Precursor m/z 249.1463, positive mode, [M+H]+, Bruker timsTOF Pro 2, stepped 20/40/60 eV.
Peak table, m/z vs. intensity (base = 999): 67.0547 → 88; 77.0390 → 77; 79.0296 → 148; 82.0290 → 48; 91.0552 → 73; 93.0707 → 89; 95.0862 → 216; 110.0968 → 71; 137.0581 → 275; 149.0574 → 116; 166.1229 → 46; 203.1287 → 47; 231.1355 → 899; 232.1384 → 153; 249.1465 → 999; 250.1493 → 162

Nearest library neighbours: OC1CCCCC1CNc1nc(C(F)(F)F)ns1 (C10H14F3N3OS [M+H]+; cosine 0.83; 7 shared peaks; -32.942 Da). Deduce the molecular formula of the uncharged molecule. C11H16N6O. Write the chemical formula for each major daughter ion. 231.1355 C11H15N6+, 137.0581 C4H5N6+, 95.0862 C7H11+. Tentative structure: OC1(CNc2ccc3nnnn3n2)CCCCC1. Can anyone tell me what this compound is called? 1-[({[1,2,3,4]tetrazolo[1,5-b]pyridazin-6-yl}amino)methyl]cyclohexan-1-ol.
